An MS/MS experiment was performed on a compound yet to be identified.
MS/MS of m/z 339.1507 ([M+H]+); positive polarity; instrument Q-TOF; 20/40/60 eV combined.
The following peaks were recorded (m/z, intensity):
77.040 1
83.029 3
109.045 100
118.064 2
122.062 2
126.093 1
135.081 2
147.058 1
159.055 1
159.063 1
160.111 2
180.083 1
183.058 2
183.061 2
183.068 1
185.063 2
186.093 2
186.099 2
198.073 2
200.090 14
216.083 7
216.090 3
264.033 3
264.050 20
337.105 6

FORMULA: C17H20F2N2O3
SMILES: Cc1cccc(OC(F)F)c1NC(=O)C(=O)NCC1CC=CCC1
NAME: N'-[(cyclohex-3-en-1-yl)methyl]-N-[2-(difluoromethoxy)-6-methylphenyl]ethanediamide
